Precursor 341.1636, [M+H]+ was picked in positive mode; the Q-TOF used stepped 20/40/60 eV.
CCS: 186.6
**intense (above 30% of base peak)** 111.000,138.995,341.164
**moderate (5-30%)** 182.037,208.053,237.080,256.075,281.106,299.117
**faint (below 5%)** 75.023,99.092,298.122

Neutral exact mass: 340.1554
Fragment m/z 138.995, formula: C7H4ClO+
Characteristic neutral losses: C3H6 (propene) to 299.117
Anyone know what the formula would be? C17H25ClN2O3
Ring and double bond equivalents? 6
What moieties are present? amide, alcohol, tertiary amine, benzene ring, piperazine, aryl chloride
Give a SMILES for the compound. CC(C)OCC(O)CN1CCN(C(=O)c2cccc(Cl)c2)CC1
